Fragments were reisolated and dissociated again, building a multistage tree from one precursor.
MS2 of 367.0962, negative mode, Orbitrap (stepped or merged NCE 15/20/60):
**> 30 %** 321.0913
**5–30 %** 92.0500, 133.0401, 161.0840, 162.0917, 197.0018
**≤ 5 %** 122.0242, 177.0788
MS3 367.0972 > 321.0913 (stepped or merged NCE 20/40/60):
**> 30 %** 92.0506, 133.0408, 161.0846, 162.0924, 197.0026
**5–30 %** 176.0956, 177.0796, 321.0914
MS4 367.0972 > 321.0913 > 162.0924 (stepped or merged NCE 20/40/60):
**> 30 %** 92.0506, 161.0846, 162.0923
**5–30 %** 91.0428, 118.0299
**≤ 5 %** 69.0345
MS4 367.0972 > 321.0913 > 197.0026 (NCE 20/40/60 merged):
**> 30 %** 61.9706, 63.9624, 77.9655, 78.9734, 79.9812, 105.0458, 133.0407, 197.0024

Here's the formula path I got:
C16H19N2O6S- -(CH2O2)-> C15H17N2O4S- -(C5H5NO3S)-> C10H12NO-
C16H19N2O6S- -(CH2O2)-> C15H17N2O4S- -(C8H12O)-> C7H5N2O3S-
What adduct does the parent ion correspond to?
[M+HCOO]-
Which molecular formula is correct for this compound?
C15H18N2O4S
Structure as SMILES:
CCCC(=O)Nc1ccc(S(=O)(=O)NCc2ccco2)cc1
Which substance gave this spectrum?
N-(4-{[(2-furylmethyl)amino]sulfonyl}phenyl)butanamide
